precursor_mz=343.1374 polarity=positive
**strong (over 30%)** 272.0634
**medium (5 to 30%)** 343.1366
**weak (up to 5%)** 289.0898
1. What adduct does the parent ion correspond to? [M+H]+
2. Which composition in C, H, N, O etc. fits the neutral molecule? C18H16F2N4O
3. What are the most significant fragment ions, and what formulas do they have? 272.0634 C14H8F2N3O+
4. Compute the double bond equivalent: 12
5. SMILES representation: O=C(NCC1CC1)c1cnn2c(C(F)F)cc(-c3ccccc3)nc12
6. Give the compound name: N-(cyclopropylmethyl)-7-(difluoromethyl)-5-phenylpyrazolo[1,5-a]pyrimidine-3-carboxamide
7. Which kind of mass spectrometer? Bruker timsTOF Pro 2
8. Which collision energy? 20 eV
9. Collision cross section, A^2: 181.9
